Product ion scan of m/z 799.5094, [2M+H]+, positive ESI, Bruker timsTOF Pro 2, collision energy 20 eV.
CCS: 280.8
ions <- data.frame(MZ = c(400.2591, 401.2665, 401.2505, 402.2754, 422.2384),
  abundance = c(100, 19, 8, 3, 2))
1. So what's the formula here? C23H33N3O3
